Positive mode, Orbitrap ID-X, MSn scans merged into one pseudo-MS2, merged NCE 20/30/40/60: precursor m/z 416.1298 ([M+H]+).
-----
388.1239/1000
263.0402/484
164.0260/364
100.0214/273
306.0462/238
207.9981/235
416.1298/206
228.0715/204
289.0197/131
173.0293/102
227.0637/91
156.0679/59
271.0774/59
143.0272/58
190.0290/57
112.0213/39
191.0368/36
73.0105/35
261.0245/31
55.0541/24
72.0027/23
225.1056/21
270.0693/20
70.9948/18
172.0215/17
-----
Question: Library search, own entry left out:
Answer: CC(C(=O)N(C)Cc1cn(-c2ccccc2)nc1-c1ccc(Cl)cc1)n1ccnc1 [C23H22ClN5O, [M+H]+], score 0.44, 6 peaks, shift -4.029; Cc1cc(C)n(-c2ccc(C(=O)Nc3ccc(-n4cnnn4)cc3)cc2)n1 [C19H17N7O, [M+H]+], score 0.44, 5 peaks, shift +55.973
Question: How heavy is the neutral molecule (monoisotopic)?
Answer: 415.1234
Question: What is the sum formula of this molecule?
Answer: C20H22ClN5OS
Question: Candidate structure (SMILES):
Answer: Cc1nc(-c2nnn(-c3ccc(Cl)cc3)c2C)sc1C(=O)NC1CCCCC1
